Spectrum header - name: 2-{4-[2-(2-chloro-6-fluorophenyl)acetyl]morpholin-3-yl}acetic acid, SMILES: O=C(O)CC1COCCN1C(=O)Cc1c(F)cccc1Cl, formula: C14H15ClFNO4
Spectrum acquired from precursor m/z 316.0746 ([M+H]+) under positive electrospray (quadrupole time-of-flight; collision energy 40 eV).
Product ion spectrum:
> 30 %: 86.060,143.007 | 5–30 %: 146.082
